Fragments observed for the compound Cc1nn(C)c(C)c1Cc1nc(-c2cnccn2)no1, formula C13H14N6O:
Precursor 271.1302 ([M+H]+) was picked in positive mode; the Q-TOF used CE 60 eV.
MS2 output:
123.092|100 "C7H11N2+", 82.066|32, 109.076|10 "C6H9N2+", 108.069|5 "C6H8N2+", 94.066|5 "C6H8N+", 80.051|4 "C5H6N+", 68.051|4, 67.042|4
